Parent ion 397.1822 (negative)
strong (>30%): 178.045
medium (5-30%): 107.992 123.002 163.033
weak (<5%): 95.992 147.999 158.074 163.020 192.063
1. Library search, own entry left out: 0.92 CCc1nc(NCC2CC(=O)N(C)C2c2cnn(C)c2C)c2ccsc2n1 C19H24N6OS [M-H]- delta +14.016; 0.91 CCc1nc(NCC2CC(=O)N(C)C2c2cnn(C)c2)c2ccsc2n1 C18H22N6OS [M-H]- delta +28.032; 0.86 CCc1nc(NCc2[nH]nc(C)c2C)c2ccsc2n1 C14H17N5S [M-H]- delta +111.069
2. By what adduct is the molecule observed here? [M-H]-
3. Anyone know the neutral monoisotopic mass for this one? 398.1889
4. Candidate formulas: C20H26N6OS (+1.5 ppm), C11H27ClN10O4 (-2.6 ppm), C19H31ClN4OS (-3.1 ppm), C18H36Cl2N2OS (-7.7 ppm), C23H22N6O (+10.0 ppm); 94 CHNOPSFCl formulas within 10 ppm
5. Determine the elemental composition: C20H26N6OS
6. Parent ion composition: C20H25N6OS-
7. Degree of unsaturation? 11
8. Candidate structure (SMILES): CCc1nc(NCC2CC(=O)N(C)C2c2c(C)nn(C)c2C)c2ccsc2n1
9. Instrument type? Bruker timsTOF Pro 2
10. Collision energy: 60 eV
11. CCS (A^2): 195.8
